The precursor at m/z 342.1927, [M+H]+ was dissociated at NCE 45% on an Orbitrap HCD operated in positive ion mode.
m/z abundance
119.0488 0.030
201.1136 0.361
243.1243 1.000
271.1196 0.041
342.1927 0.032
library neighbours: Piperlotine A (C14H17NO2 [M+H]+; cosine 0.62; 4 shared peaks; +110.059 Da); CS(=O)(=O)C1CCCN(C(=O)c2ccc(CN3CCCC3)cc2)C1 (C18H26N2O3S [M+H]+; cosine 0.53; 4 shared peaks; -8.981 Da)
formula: C18H23N5O2
fragments: 271.1196 C14H15N4O2+, 243.1243 C13H15N4O+, 201.1136 C11H13N4+
smiles: O=C(C1CN(c2nccn3nc(C4CC4)cc23)CCO1)N1CCCC1
name: 4-{2-cyclopropylpyrazolo[1,5-a]pyrazin-4-yl}-2-(pyrrolidine-1-carbonyl)morpholine
